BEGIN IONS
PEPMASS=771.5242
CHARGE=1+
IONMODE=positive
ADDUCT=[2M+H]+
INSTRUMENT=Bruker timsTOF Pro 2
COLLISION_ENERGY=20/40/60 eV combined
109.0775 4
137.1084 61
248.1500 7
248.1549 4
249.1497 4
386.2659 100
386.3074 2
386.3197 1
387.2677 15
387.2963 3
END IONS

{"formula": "C20H31N7O", "fragments": "386.2659 C20H32N7O+, 248.1500 C12H18N5O+, 137.1084 C8H13N2+, 109.0775 C6H9N2+", "smiles": "Cc1nc(C(=O)N(C)Cc2cn(C)nc2C(C)C)nc(N2CCC(N)C2)c1C"}
